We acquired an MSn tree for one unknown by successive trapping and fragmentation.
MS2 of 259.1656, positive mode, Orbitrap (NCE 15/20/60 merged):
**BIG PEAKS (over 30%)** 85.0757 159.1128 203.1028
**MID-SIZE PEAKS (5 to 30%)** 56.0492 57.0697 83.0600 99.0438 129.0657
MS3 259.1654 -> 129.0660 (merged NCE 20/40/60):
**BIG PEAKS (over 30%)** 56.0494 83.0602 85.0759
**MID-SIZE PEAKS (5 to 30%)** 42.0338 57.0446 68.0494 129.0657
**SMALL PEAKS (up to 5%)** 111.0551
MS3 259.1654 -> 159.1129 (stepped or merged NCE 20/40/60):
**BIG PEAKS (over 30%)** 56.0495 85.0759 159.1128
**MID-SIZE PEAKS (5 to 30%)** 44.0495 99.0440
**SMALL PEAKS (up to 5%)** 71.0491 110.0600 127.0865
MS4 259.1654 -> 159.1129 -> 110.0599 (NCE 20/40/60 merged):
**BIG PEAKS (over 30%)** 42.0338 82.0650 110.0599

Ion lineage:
C12H23N2O4+ -(C7H14O2)-> C5H9N2O2+
C12H23N2O4+ -(C5H8O2)-> C7H15N2O2+ -(CH7NO)-> C6H8NO+
How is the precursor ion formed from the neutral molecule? [M+H]+. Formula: C12H22N2O4. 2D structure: COC(=O)CC1CN(C(=O)OC(C)(C)C)CCN1.
